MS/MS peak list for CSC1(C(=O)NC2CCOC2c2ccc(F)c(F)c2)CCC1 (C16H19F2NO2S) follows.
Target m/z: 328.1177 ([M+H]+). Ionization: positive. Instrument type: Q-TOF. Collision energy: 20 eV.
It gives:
mz,intensity
73.011,2
98.061,3
101.042,77
129.037,3
165.052,8
182.078,56
183.067,21
200.089,7
201.055,2
213.055,6
231.066,6
262.105,4
281.123,7
300.088,5
310.108,5
328.118,100
Ion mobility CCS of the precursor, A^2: 173.6
